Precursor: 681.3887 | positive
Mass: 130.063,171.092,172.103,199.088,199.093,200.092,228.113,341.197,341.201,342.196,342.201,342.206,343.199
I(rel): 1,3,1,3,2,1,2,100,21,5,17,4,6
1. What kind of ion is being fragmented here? [2M+H]+
2. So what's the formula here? C19H24N4O2
3. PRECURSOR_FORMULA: C38H49N8O4+
4. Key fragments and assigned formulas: 341.197 C19H25N4O2+; 171.092 C11H11N2+
5. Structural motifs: amide, tertiary amine, benzene ring, pyridine, morpholine, pyrrolidine
6. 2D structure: N1(C(=O)c2cc(N(C)C)nc3ccccc23)CC2OCCN(C)C2C1
7. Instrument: Bruker timsTOF Pro 2
8. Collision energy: 60 eV
9. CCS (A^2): 263.0
